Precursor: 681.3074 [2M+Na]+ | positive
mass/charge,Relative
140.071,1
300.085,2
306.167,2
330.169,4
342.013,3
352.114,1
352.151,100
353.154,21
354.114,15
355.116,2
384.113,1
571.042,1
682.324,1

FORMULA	C17H22F3NO2
SMILES	CC(C)C(=O)NCC1(c2cccc(C(F)(F)F)c2)CCOCC1
INSTRUMENT	Bruker timsTOF Pro 2
COLLISION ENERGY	20/40/60 eV combined
CCS	246.3
